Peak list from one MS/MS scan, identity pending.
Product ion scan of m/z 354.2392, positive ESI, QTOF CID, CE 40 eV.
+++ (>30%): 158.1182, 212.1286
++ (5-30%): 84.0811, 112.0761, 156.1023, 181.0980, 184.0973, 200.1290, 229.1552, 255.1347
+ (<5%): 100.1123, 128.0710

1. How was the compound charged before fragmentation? [M+H]+
2. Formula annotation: C18H31N3O4
3. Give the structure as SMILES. CCOC(=O)C1CCN(C(=O)CCNC(=O)NC2CCCCC2)CC1
